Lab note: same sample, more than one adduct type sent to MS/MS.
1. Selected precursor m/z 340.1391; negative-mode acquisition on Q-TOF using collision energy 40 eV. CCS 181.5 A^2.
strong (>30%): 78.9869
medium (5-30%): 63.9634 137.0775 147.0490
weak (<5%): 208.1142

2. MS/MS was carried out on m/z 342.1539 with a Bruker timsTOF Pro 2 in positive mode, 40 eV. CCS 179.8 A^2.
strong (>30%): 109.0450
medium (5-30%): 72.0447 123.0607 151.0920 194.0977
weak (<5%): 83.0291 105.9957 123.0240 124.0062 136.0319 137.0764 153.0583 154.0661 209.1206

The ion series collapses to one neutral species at 341.1464 from 340.1391 as [M-H]-; 341.1466 from 342.1539 as [M+H]+.
1. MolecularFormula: C17H24FNO3S
2. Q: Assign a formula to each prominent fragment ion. from the [M+H]+ precursor, 194.0977 C11H13FNO+, 151.0920 C10H12F+, 123.0607 C8H8F+, 109.0450 C7H6F+, 72.0447 C3H6NO+
3. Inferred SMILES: CC(C)(CNC(=O)CS(=O)(=O)C1CCCC1)c1cccc(F)c1
